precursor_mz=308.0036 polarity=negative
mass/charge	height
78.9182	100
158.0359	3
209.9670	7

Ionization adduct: [M-H]-. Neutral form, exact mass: 309.0113. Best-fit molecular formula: C12H12BrN3O2. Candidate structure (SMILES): O=C(Nc1ncc2[nH]ccc2c1Br)C1CCCO1. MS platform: Bruker timsTOF Pro 2. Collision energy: 40 eV. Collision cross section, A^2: 168.1.
